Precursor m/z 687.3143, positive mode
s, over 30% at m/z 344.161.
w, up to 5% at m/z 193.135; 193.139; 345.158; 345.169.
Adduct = [2M+H]+
Formula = C18H21N3O4
Fragments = 344.161 C18H22N3O4+
Smiles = O=C(c1c[nH]c(=O)cc1OC)N1CCN(c2cccc(OC)c2)CC1
Instrument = Bruker timsTOF Pro 2
Collision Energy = 20 eV
Ccs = 277.2
